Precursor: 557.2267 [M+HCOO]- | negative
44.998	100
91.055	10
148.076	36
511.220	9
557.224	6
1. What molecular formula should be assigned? C29H31F3N2O3
2. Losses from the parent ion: CH2O2 (formic acid from the adduct) to 511.220
3. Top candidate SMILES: CNC(=O)C(c1ccccc1)N1CCc2cc(OC)c(OC)cc2C1CCc1ccc(C(F)(F)F)cc1
4. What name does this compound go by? Almorexant
5. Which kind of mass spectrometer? Orbitrap ID-X
6. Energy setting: merged NCE 15/20/60
